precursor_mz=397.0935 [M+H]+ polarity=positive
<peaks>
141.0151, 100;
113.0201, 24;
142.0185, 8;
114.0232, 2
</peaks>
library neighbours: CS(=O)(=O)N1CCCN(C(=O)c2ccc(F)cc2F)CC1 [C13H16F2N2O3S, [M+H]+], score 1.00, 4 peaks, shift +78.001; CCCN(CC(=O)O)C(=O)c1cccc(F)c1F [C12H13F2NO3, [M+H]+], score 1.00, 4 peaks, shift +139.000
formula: C19H16ClF3N2O2
rdbe: 11
smiles: O=C(Nc1ccc(F)cc1Cl)C1CCN(C(=O)c2ccc(F)cc2F)CC1
name: N-(2-chloro-4-fluorophenyl)-1-(2,4-difluorobenzoyl)piperidine-4-carboxamide
instrument: Bruker timsTOF Pro 2
collision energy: 60 eV
ccs: 188.4
